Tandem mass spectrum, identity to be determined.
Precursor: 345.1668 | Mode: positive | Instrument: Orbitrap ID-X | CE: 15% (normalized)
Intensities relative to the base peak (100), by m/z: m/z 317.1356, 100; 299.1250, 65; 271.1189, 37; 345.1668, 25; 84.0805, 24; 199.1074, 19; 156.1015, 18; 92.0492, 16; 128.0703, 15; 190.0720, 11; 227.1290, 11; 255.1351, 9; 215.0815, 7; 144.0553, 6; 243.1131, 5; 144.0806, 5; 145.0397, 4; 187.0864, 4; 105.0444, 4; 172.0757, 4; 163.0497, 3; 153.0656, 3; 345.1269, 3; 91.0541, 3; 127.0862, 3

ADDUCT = [M+H]+
FORMULA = C16H20N6O3
SMILES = C1CN(C(=O)OCC)CCC1NC(=O)c1nnn(-c2ccccc2)n1
